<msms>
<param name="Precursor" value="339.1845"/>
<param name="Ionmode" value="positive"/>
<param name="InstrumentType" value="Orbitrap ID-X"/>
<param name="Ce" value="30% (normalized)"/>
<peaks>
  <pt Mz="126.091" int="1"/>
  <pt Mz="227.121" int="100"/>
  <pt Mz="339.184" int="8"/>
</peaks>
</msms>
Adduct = [M+H]+
Formula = C16H26N4O2S
Precursor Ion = C16H27N4O2S+
Smiles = CC(C)c1noc(CN2CCCC(C(=O)N3CCSCC3)C2)n1
